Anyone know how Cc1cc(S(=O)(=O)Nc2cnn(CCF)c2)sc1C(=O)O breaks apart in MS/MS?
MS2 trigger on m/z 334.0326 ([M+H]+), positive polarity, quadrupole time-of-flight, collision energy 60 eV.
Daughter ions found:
- 128.0624, 2
- 102.0590, 11
- 96.0560, 100
- 94.9953, 17
- 75.0477, 3
- 74.0401, 13
- 69.0448, 26
- 68.9789, 3
